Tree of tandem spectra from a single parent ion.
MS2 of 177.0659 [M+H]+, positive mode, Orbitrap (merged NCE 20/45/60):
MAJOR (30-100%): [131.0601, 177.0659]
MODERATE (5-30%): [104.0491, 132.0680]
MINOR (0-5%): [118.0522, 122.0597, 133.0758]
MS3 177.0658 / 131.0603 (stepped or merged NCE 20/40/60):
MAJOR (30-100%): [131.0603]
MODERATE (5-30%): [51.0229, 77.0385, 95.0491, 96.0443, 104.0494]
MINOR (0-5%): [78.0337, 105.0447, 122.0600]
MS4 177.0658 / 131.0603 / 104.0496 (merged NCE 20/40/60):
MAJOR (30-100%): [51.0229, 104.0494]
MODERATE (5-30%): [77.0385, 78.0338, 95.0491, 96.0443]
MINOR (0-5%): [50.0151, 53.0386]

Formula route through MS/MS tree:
C9H9N2O2+, minus CH2O2 gives C8H7N2+, minus CHN gives C7H6N+
{"formula": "C9H8N2O2", "smiles": "O=C(O)Cc1c[nH]c2ncccc12"}
